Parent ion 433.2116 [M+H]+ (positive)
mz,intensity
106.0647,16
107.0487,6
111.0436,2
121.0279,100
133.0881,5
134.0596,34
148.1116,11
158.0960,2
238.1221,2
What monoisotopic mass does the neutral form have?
432.2049
Possible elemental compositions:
C23H32ClF3O2 (+0.1 ppm), C26H28N2O4 (-1.4 ppm), C18H35ClF2N2O3S (+4.2 ppm); 66 CHNOPSFCl formulas within 5 ppm
What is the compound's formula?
C26H28N2O4
Main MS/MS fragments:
148.1116 C10H14N+; 134.0596 C8H8NO+; 121.0279 C7H5O2+; 107.0487 C7H7O+; 106.0647 C7H8N+
Canonical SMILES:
CCOc1ccccc1NC(=O)c1ccc(OCC(=O)Nc2ccccc2C(C)C)cc1
Instrument:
Orbitrap ID-X
CE:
NCE 60
